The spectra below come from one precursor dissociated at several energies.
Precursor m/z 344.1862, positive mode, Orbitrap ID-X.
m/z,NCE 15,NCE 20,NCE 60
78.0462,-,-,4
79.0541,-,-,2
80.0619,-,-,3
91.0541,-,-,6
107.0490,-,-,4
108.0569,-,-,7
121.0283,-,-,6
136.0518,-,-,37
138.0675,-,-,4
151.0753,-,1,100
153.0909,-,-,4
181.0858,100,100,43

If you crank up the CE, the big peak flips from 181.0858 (C10H13O3+) to 151.0753 (C9H11O2+).
{"adduct": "[M+H]+", "fragments": "181.0858 C10H13O3+; 151.0753 C9H11O2+; 136.0518 C8H8O2+", "formula": "C20H25NO4", "smiles": "COc1cc(OC)c(OC)cc1CNCC1OCCc2ccccc21"}
